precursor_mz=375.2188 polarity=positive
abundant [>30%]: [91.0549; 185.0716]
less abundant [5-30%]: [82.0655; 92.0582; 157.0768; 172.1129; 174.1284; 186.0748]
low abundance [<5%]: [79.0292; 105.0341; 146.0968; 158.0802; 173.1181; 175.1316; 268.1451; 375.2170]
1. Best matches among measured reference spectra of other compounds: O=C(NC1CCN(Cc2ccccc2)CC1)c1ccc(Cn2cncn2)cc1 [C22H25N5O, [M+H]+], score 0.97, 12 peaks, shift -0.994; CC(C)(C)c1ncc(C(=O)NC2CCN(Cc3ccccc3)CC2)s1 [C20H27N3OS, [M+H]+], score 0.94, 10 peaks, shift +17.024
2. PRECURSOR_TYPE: [M+H]+
3. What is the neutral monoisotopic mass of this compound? 374.2107
4. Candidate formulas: C23H26N4O (+2.3 ppm), C22H30O5 (+5.9 ppm), C12H28F2N6O5 (+6.9 ppm), C15H27FN6O4 (+10.0 ppm); 51 CHNOPSFCl formulas within 10 ppm
5. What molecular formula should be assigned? C23H26N4O
6. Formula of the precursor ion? C23H27N4O+
7. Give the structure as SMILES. O=C(NC1CCN(Cc2ccccc2)CC1)c1ccc(Cn2cccn2)cc1
8. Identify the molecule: N-(1-benzylpiperidin-4-yl)-4-[(1H-pyrazol-1-yl)methyl]benzamide
9. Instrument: Bruker timsTOF Pro 2
10. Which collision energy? 40 eV
11. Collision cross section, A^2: 200.9
